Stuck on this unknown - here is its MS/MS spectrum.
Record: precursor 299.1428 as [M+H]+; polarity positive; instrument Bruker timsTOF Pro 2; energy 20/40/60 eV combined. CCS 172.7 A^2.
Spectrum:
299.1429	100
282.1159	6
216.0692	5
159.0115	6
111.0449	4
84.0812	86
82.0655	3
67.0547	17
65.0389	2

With [M+H]+ as the ion type, we get M = 299.1428 - 1.0073 = 298.1355.
Mass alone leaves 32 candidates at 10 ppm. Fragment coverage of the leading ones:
C12H16F2N6O +0.5 ppm, 97%
C14H22N2O3S +1.4 ppm, 100%
C14H20ClFN4 -1.8 ppm, 100%
C9H23ClN6OS +4.2 ppm, 98%
Tied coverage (C14H22N2O3S / C14H20ClFN4). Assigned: C14H22N2O3S | +1.4 ppm | RDBE 5
Subformula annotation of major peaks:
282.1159 C14H20NO3S+, loss of ammonia (H3N)
216.0692 C9H14NO3S+, loss of C5H9N
159.0115 C6H7O3S+, loss of C8H16N2
84.0812 C5H10N+, loss of C9H13NO3S; tetrahydropyridinium (piperidine type)
82.0655 C5H8N+, loss of C9H15NO3S
67.0547 C5H7+, loss of C9H16N2O3S
Bond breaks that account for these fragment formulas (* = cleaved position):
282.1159 *C1CCC(*)CC(N(C)S(=O)(=O)c2cc(C)oc2C)C1
159.0115 *S(=O)(=O)c1cc(C)oc1C
Identified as Cc1cc(S(=O)(=O)N(C)C2CC3CCC(C2)N3)c(C)o1 (molecular formula C14H22N2O3S).
